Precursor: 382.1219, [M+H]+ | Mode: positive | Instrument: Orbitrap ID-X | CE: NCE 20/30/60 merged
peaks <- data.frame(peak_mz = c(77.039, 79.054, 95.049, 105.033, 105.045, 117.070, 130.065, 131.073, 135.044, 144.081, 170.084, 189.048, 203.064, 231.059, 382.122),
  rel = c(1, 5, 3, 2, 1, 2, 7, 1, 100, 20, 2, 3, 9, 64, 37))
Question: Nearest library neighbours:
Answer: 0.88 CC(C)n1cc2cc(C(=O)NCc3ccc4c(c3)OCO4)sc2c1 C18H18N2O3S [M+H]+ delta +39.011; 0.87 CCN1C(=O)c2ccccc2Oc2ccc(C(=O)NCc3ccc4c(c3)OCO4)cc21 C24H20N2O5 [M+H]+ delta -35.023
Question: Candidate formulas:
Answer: C20H19N3O3S (-0.2 ppm), C18H21F2N3S2 (+0.3 ppm), C28H15NO (-1.9 ppm); 62 CHNOPSFCl formulas within 5 ppm
Question: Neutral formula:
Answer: C20H19N3O3S
Question: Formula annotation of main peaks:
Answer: 231.059 C12H11N2OS+; 203.064 C11H11N2S+; 189.048 C10H9N2S+; 135.044 C8H7O2+; 130.065 C9H8N+; 79.054 C6H7+
Question: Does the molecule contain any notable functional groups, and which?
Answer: amide; thioether; benzene ring; imidazole
Question: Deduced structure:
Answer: Cc1ccccc1-n1ccnc1SCC(=O)NCc1ccc2c(c1)OCO2
